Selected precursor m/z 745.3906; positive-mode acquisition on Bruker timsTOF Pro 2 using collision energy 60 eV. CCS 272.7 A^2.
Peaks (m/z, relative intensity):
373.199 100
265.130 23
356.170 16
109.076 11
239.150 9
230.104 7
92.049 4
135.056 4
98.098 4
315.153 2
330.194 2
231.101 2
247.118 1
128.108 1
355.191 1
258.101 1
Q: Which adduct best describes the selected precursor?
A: [2M+H]+
Q: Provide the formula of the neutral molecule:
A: C18H24N6O3
Q: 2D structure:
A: CC1CN(C(=O)Cn2cc(NC(=O)NCc3cccnc3)cn2)CC(C)O1
